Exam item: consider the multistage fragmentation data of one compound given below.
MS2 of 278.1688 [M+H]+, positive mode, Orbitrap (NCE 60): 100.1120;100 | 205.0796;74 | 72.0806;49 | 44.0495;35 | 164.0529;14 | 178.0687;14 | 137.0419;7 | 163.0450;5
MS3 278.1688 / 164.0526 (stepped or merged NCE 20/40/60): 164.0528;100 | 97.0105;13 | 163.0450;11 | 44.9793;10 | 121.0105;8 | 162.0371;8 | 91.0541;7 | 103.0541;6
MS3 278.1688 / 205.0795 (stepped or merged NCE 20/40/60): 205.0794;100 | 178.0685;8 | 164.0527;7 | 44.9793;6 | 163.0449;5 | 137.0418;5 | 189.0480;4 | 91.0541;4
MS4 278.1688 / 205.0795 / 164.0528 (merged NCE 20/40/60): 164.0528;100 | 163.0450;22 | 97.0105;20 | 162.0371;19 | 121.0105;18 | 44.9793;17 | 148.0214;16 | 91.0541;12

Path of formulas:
C15H24N3S+, minus C6H14N2 gives C9H10NS+
C15H24N3S+, minus C4H11N gives C11H13N2S+, minus C2H3N gives C9H10NS+
FORMULA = C15H23N3S
SMILES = CCN(CC)CCNc1nc2c(C)ccc(C)c2s1
